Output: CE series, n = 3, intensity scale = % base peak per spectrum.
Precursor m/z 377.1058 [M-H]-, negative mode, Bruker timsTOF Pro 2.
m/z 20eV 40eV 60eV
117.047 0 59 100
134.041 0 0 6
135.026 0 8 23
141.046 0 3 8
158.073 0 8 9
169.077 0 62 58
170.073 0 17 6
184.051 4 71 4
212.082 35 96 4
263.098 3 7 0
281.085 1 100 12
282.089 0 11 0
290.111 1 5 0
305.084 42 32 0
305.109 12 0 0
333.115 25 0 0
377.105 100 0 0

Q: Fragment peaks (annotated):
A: 333.115 C19H14FN4O-; 305.084 C17H10FN4O-
Q: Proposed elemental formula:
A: C20H15FN4O3
Q: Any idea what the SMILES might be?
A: O=C(O)CCCc1nc2ccccc2c2nc(=O)c(-c3ccc(F)cc3)nn12
